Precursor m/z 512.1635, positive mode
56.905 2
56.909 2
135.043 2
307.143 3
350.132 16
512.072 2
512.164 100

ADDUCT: [M+H]+
NEUTRAL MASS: 511.1566
CANDIDATE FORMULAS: C27H27FNO6P (+0.4 ppm), C29H25N3O4S (-0.7 ppm), C18H36ClFNO8PS (-1.9 ppm), C17H33F3N3O5PS2 (+2.1 ppm), C19H32ClFN5O4PS (-4.5 ppm); 206 CHNOPSFCl formulas within 5 ppm
FORMULA: C29H25N3O4S
SMILES: Cc1ccccc1C(=O)N1CCc2cc(-c3nc(NC(=O)Cc4ccc5c(c4)OCO5)sc3C)ccc21
INSTRUMENT: Orbitrap ID-X
COLLISION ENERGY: NCE 20
